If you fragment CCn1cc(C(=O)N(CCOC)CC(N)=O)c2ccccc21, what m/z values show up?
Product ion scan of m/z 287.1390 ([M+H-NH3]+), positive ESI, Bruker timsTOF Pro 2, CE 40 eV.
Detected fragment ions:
{"mz": [172.076,144.044,190.044,135.044,144.081,157.052,116.051,129.058,139.050],
 "intensity": [100,19,14,12,3,3,3,2,2]}
